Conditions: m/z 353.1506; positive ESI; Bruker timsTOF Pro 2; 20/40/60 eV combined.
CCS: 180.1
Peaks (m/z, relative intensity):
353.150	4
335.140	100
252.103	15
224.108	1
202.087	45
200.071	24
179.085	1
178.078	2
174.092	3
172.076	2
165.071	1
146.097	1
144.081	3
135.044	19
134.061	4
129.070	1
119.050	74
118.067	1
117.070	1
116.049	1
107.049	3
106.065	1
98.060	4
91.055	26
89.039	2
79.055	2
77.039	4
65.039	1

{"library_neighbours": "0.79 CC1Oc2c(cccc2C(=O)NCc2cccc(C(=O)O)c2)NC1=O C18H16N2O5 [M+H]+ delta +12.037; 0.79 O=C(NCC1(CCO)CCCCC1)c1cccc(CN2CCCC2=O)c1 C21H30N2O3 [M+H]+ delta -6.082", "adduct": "[M+H]+", "formula": "C20H20N2O4", "fragments": "335.140 C20H19N2O3+, 202.087 C12H12NO2+, 119.050 C8H7O+", "neutral_losses": "H2O (water) to 335.140", "diagnostic_ions": "91.055 = benzyl/tropylium; 77.039 = phenyl", "smiles": "c1ccc(CN2CCCC2=O)cc1C(=O)NCc1cccc(C(=O)O)c1"}
